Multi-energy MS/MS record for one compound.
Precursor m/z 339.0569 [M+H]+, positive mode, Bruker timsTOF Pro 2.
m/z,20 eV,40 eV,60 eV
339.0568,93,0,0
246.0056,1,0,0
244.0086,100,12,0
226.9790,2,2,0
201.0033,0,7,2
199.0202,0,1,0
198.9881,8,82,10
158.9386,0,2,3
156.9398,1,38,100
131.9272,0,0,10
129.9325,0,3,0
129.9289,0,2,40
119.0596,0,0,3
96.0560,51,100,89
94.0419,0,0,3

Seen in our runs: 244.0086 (C8H11BrN3O+) tops the low-energy scan, 156.9398 (C4H2BrN2+) tops the high-energy scan.
fragments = 244.0086 C8H11BrN3O+; 198.9881 C7H8BrN2+; 156.9398 C4H2BrN2+; 96.0560 C4H6N3+
formula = C12H15BrN6O
smiles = CC(C)c1ncc(Br)c(C(=O)NC(C)c2nc[nH]n2)n1
